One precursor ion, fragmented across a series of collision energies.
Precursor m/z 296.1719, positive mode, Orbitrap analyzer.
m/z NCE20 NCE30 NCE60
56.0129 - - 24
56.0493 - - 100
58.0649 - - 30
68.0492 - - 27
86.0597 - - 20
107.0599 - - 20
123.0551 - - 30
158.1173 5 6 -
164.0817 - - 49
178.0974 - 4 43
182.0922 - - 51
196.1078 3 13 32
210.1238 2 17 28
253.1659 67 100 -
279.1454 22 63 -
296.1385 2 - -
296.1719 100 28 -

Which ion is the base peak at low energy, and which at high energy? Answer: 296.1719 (C13H22N5O3+) and 56.0493 (C3H6N+), respectively.
1. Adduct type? [M+H]+
2. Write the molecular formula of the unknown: C13H21N5O3
3. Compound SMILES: c1(COC)nc(OC)cc(N2CCCN(C(N)=O)CC2)n1
4. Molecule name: 4-[6-methoxy-2-(methoxymethyl)pyrimidin-4-yl]-1,4-diazepane-1-carboxamide
